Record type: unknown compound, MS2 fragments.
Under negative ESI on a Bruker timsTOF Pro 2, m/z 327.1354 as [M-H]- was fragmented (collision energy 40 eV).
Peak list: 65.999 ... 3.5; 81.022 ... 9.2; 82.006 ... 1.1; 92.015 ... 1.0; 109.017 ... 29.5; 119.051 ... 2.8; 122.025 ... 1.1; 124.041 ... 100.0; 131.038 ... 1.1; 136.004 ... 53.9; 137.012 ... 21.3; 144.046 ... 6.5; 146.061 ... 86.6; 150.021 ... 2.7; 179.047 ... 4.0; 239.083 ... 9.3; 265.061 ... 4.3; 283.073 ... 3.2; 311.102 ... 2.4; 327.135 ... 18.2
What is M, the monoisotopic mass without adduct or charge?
328.1423
State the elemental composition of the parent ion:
C18H19N2O4-
For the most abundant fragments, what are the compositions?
146.061 C9H8NO-; 137.012 C6H3NO3-; 136.004 C6H2NO3-; 124.041 C6H6NO2-; 109.017 C5H3NO2-
Which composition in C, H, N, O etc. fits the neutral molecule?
C18H20N2O4
Unsaturation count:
10
Please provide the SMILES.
CCOc1ccc2c(c1)CCN(C(=O)c1c[nH]c(=O)cc1OC)C2
